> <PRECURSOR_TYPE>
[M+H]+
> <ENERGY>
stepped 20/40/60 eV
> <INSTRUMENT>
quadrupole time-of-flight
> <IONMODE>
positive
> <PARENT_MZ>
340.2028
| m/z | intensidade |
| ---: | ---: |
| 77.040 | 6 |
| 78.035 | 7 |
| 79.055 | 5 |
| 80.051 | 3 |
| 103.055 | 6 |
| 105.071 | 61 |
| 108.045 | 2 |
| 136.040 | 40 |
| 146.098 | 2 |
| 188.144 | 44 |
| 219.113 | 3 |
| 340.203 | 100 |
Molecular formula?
C20H25N3O2
Top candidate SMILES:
O(C)c1ncccc1C(=O)NC1CCN(CCc2ccccc2)CC1
Compound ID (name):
2-methoxy-N-[1-(2-phenylethyl)piperidin-4-yl]pyridine-3-carboxamide
